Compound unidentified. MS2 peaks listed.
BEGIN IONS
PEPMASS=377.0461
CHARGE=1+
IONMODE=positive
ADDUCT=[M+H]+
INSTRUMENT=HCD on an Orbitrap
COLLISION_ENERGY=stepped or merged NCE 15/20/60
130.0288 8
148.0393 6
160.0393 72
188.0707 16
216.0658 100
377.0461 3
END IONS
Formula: C18H14Cl2N2O3
Top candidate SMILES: c1cc(Cl)c(Cl)c(NC(=O)CCCN2C(=O)c3ccccc3C2=O)c1
